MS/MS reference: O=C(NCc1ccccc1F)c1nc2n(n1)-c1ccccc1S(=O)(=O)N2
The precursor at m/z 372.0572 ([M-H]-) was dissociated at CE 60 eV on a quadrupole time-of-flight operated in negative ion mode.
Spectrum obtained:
peak	m/z	relative abundance	annotation
1	66.0106	100	C2N3-
2	90.0350	4
3	115.0303	10
4	116.0387	23
5	118.0303	42
6	132.0333	17
7	133.0409	12
8	134.0240	3
9	146.0366	6
10	156.0443	16
11	157.0520	25	C8H5N4-
12	173.0472	5
13	221.0143	21	C8H5N4O2S-
